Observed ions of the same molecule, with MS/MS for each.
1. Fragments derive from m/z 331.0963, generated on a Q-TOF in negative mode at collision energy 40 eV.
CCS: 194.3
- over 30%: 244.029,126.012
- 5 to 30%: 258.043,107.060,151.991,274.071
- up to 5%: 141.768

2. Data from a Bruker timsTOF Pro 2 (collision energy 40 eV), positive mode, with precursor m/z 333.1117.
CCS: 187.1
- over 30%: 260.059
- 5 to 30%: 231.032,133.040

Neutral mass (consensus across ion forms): 332.1036 from 331.0963 as [M-H]-, 332.1044 from 333.1117 as [M+H]+
Identify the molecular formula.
C16H17ClN4O2
What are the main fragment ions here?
from the [M-H]- precursor, 258.043 C13H9ClN3O-; 244.029 C12H7ClN3O-; 151.991 C7H3ClNO-; 126.012 C6H5ClN-; 107.060 C6H7N2-
Give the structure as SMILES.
CCNC(=O)CNc1ccc(C(=O)Nc2cccc(Cl)c2)cn1
